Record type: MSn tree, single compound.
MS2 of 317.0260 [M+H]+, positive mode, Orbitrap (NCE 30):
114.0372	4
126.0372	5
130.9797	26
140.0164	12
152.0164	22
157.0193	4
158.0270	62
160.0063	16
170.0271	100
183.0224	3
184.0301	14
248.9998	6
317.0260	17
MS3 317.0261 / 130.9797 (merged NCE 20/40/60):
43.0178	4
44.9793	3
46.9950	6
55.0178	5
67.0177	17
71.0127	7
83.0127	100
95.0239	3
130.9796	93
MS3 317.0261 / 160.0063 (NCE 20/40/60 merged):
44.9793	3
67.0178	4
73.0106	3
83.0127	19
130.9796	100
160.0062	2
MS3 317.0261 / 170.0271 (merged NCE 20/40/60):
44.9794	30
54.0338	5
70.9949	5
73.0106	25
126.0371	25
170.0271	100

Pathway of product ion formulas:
C11H13N2O5S2+, minus C7H10N2O2S gives C4H3O3S+
C11H13N2O5S2+, minus C6H7NO2S gives C5H6NO3S+
C11H13N2O5S2+, minus C4H5NO3S gives C7H8NO2S+
Proposed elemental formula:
C11H12N2O5S2
What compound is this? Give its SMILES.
C(=O)(O)c1sc(CCNS(=O)(=O)c2ccoc2)nc1C
